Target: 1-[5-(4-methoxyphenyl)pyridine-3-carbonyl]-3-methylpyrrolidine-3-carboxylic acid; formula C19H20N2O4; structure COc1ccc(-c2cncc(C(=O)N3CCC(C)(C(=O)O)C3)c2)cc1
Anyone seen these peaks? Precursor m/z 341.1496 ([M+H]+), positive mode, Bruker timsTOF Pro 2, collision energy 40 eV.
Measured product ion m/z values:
m/z 143.074 (0.04), 155.074 (0.06), 159.081 (0.05), 171.069 (0.09), 184.077 (0.07), 186.092 (0.21), 199.064 (0.04), 212.072 (0.05), 214.087 (1.00), 298.132 (0.07), 326.127 (0.07), 341.150 (0.38)
CCS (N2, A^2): 188.0
